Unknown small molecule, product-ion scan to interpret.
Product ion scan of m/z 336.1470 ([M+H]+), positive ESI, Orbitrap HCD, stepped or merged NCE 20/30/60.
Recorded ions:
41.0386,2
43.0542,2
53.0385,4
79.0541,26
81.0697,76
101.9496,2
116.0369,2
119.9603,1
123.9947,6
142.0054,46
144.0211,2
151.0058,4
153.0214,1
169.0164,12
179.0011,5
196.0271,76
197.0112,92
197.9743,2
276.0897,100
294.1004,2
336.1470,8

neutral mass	335.1401
precursor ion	C17H23ClN3O2+
fragments	276.0897 C14H15ClN3O+, 196.0271 C8H7ClN3O+, 179.0011 C8H4ClN2O+, 81.0697 C6H9+, 79.0541 C6H7+
formula	C17H22ClN3O2
rdbe	8
groups	amide; pyridine; imidazole; aryl chloride
smiles	CC(C)OC1CCC(NC(=O)c2ncc3cc(Cl)ccn23)CC1
name	7-chloro-N-[4-(propan-2-yloxy)cyclohexyl]imidazo[1,5-a]pyridine-3-carboxamide
